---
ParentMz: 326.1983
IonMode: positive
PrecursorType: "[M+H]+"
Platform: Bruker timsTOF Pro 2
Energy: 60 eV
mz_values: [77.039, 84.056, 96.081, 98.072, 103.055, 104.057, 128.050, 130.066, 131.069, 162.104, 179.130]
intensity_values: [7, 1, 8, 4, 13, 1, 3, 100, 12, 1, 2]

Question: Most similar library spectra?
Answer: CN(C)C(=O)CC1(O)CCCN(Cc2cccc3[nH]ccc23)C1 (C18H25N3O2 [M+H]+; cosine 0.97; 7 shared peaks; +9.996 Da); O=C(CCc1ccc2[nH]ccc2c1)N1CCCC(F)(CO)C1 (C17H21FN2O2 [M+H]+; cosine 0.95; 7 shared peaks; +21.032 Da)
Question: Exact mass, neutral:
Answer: 325.1903
Question: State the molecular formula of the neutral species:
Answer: C18H23N5O
Question: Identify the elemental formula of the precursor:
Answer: C18H24N5O+
Question: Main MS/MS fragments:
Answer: 130.066 C9H8N+, 98.072 C4H8N3+, 96.081 C6H10N+, 77.039 C6H5+
Question: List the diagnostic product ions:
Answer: 77.039 = phenyl
Question: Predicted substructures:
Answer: alcohol, tertiary amine, benzene ring, indole, piperidine
Question: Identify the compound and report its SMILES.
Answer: Cn1cnnc1CC1(O)CCCN(Cc2cccc3[nH]ccc23)C1
Question: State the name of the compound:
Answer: 1-[(1H-indol-4-yl)methyl]-3-[(4-methyl-4H-1,2,4-triazol-3-yl)methyl]piperidin-3-ol
